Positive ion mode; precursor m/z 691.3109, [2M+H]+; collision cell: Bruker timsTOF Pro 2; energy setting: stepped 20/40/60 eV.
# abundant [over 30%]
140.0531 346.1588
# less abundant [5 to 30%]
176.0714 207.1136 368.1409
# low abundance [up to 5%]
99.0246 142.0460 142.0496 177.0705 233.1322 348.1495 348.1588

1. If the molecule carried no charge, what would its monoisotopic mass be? 345.1511
2. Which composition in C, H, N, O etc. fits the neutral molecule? C18H23N3O2S
3. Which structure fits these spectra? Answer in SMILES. CCC(=O)Nc1cccc(C(=O)N(C)C(C)c2sc(C)nc2C)c1
